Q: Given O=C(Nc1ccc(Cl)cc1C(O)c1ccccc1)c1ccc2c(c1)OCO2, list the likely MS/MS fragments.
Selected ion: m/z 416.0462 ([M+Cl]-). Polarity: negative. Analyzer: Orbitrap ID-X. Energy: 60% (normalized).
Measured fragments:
mz | Abund | Annotation
91.018 | 23.5 | C6H3O-
93.034 | 24.9 | C6H5O-
109.029 | 72.6 | C6H5O2-
121.029 | 19.5 | C7H5O2-
151.990 | 14.5 | 
165.019 | 100.0 | 
246.032 | 13.9 | C13H9ClNO2-
274.028 | 12.9 | C14H9ClNO3-
